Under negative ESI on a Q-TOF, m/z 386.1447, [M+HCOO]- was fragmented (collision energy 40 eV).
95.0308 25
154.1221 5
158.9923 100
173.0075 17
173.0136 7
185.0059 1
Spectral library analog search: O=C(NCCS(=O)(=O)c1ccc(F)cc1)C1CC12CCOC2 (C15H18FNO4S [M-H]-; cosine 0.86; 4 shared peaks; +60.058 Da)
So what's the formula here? C17H24FNO3S
Structural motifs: amide; sulfone; benzene ring; aryl fluoride
Report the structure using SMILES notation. CC1(C)CCC(C(=O)NCCS(=O)(=O)c2ccc(F)cc2)CC1
